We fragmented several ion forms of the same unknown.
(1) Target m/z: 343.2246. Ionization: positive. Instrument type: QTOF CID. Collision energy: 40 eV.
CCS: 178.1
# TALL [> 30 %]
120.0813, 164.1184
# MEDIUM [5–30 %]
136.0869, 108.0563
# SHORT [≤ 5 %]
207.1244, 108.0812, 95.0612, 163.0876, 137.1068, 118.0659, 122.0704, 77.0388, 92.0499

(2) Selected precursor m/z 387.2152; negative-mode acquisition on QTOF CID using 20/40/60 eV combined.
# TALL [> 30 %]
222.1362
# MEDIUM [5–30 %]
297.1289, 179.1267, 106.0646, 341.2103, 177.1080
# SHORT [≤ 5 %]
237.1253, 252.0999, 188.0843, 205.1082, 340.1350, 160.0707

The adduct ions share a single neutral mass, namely 342.2173 from 343.2246 as [M+H]+, 342.2170 from 387.2152 as [M+HCOO]-.
FORMULA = C18H26N6O
FRAGMENTS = from the [M+HCOO]- precursor, 341.2103 C18H25N6O-, 222.1362 C10H16N5O-, 205.1082 C10H13N4O-, 188.0843 C10H10N3O-, 106.0646 C7H8N-
NAME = 1-[1-(1-methyl-1H-pyrazol-4-yl)piperidin-3-yl]-3-[2-(3-methylpyridin-4-yl)ethyl]urea
SMILES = Cc1cnccc1CCNC(=O)NC1CCCN(c2cnn(C)c2)C1
